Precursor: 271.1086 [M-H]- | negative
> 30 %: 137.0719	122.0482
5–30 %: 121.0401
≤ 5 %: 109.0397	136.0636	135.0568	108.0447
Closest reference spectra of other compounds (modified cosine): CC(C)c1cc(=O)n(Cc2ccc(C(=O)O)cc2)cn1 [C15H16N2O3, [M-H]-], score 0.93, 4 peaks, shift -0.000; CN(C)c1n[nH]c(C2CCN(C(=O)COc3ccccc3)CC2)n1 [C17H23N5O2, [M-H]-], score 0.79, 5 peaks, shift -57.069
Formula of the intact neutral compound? C15H16N2O3
Peak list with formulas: 137.0719 C7H9N2O-, 122.0482 C6H6N2O-, 121.0401 C6H5N2O-
Which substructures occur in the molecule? carboxylic acid, benzene ring, pyrimidine
Suggested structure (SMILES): CCc1ncn(Cc2cccc(C(=O)O)c2)c(=O)c1C
Instrument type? Bruker timsTOF Pro 2
Collision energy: 60 eV
CCS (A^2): 186.1
